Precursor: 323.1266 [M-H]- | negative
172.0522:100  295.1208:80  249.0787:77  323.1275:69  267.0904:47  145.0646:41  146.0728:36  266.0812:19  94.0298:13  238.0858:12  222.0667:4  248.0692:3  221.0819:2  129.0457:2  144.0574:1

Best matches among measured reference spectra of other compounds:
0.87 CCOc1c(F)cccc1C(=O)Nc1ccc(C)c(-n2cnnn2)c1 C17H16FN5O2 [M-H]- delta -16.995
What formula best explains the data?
C16H16N6O2
Precursor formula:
C16H15N6O2-
What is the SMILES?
CCOc1ncccc1C(=O)Nc1cccc(-n2cnnn2)c1C
MS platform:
Bruker timsTOF Pro 2
Which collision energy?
20 eV
CCS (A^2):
179.8
